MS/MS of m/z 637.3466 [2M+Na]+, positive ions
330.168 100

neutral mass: 307.1784
formula: C17H25NO4
fragments: 330.168 C17H25NNaO4+
instrument: Bruker timsTOF Pro 2
collision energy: 40 eV
ccs: 244.0
